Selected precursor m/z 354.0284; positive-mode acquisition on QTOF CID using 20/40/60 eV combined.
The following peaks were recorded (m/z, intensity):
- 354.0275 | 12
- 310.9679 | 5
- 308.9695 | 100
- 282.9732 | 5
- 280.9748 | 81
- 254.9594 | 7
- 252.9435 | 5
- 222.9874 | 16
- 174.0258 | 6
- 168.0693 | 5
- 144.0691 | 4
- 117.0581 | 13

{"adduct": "[M+H]+", "precursor_ion": "C14H17BrN3OS+", "formula": "C14H16BrN3OS", "groups": "amide; thioether; benzene ring; imidazole; aryl bromide", "smiles": "CC(Sc1nccn1-c1ccc(Br)cc1)C(=O)N(C)C"}
